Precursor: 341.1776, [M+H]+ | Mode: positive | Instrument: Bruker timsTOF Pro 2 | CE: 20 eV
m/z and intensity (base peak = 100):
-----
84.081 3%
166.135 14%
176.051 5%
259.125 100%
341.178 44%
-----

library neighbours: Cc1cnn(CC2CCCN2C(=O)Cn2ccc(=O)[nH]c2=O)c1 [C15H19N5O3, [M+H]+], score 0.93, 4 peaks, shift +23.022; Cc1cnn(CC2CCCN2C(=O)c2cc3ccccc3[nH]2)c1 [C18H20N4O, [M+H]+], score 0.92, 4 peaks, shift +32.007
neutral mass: 340.1699
formula: C19H21FN4O
smiles: Cc1cnn(CC2CCCN2C(=O)Cc2c[nH]c3cc(F)ccc23)c1
